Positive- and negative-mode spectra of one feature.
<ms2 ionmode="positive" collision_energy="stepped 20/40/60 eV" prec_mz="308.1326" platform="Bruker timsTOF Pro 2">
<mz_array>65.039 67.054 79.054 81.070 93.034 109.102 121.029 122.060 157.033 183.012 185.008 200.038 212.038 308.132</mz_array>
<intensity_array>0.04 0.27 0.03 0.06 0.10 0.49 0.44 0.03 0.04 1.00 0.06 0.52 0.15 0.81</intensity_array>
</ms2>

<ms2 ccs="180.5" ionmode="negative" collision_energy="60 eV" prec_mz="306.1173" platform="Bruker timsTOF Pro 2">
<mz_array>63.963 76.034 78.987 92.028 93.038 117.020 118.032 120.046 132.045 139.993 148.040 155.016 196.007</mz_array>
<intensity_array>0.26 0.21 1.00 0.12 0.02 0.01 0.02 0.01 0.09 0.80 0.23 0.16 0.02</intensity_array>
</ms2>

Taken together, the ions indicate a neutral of 307.1253 from 308.1326 as [M+H]+; 307.1246 from 306.1173 as [M-H]-.
formula	C16H21NO3S
fragments	from the [M-H]- precursor, 155.016 C7H7O2S-, 139.993 C6H4O2S-, 78.987 CH3O2S-, 76.034 C6H4-, 63.963 O2S-
smiles	CS(=O)(=O)c1ccc(C(=O)NCCC2=CCCCC2)cc1
name	N-[2-(cyclohex-1-en-1-yl)ethyl]-4-methanesulfonylbenzamide
